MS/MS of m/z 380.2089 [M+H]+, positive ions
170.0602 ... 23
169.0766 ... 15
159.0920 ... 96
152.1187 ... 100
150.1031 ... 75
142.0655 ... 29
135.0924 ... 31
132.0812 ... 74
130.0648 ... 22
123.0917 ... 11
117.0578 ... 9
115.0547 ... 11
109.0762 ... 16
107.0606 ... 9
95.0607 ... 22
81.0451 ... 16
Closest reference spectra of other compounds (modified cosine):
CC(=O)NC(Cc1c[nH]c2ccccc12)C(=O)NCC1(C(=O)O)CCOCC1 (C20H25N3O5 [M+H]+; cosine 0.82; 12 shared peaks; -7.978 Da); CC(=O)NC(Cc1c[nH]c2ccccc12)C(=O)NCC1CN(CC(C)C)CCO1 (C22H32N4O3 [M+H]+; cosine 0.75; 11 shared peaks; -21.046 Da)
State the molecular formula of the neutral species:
C21H25N5O2
Double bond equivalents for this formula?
12
Putative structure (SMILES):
CC(=O)NC(Cc1c[nH]c2ccccc12)C(=O)N1CCC(c2ccn[nH]2)CC1
Chemical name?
N-[3-(1H-indol-3-yl)-1-oxo-1-[4-(1H-pyrazol-5-yl)piperidin-1-yl]propan-2-yl]acetamide
MS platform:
Bruker timsTOF Pro 2
Which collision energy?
60 eV
Collision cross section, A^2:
188.7
